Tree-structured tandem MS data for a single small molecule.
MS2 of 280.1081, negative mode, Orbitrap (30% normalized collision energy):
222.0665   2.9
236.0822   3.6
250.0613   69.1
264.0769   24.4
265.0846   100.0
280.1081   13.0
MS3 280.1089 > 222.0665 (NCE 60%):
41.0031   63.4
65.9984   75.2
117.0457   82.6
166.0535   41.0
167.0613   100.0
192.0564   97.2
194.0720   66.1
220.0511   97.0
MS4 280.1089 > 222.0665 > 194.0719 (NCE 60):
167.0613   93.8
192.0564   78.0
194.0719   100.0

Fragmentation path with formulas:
C16H14N3O2- -(C3H6O)-> C13H8N3O- -(CO)-> C12H8N3-
What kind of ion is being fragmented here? [M-H]-. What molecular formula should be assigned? C16H15N3O2. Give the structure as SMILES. COc1cc2ncnc(Nc3ccccc3)c2cc1OC.
